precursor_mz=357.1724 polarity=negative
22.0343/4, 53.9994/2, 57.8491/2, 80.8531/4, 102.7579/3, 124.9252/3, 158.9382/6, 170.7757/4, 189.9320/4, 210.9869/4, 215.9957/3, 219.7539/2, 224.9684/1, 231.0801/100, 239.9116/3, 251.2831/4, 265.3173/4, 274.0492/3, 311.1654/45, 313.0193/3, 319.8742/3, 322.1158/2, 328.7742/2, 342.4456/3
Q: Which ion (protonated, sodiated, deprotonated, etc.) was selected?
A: [M-H]-
Q: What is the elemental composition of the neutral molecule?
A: C19H23FN4O2
Q: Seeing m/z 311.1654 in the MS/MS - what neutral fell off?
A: CH2O2
Q: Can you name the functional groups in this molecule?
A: amide, lactam, benzene ring, imidazole, aryl fluoride
Q: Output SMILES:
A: c1cn(C)c(C2C(CNC(=O)c3cc(F)ccc3C)CC(=O)N2CC)n1
Q: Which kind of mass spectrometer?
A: Bruker timsTOF Pro 2
Q: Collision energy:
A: 20 eV
Q: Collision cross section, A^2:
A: 203.5
